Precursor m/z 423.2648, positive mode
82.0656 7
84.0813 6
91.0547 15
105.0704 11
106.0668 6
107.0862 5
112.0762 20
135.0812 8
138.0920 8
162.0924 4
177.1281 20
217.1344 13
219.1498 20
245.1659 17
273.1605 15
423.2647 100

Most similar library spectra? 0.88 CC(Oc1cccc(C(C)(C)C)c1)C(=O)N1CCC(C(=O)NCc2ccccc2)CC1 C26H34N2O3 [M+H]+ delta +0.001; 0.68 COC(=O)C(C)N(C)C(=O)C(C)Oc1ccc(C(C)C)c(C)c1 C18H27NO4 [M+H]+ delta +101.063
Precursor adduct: [M+H]+
Elemental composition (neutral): C26H34N2O3
Fragment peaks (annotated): 273.1605 C16H21N2O2+, 245.1659 C15H21N2O+, 219.1498 C13H19N2O+, 217.1344 C13H17N2O+, 177.1281 C12H17O+, 112.0762 C6H10NO+, 105.0704 C8H9+, 91.0547 C7H7+
How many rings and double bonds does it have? 11
Proposed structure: Cc1cc(OC(C)C(=O)N2CCC(C(=O)NCc3ccccc3)CC2)ccc1C(C)C
So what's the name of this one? N-benzyl-1-{2-[3-methyl-4-(propan-2-yl)phenoxy]propanoyl}piperidine-4-carboxamide
MS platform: Bruker timsTOF Pro 2
CE: stepped 20/40/60 eV
CCS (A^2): 210.3
